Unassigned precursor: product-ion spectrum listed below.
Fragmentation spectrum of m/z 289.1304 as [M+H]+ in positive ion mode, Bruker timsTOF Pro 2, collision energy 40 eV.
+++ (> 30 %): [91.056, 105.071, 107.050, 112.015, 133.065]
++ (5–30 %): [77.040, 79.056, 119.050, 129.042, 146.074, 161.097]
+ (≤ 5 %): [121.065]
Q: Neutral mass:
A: 288.1222
Q: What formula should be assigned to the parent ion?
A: C14H17N4O3+
Q: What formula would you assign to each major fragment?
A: 112.015 C3H2N3O2+, 107.050 C7H7O+, 91.056 C7H7+
Q: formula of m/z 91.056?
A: C7H7+
Q: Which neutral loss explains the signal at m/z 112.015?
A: C11H15NO
Q: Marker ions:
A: 91.056 = benzyl/tropylium; 77.040 = phenyl
Q: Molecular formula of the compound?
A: C14H16N4O3
Q: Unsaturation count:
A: 9
Q: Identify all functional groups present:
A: amide; benzene ring
Q: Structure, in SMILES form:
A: c1ccc(OC2CCC2)c(CNC(=O)c2nc(=O)[nH][nH]2)c1
